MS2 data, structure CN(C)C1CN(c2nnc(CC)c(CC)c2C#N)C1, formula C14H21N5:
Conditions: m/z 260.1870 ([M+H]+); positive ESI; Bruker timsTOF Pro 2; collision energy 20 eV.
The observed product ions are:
strong (>30%): 189.114 [C10H13N4+] 215.129 [C12H15N4+] 217.146 [C12H17N4+] 260.187 [C14H22N5+]
medium (5-30%): 84.081 [C5H10N+]
weak (<5%): 201.114 [C11H13N4+] 203.128 [C11H15N4+]
CCS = 165.4
